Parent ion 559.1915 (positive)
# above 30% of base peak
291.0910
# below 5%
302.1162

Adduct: [2M+Na]+
Formula: C16H13FN2O
Instrument: Bruker timsTOF Pro 2
Collision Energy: 20 eV
Ccs: 228.6
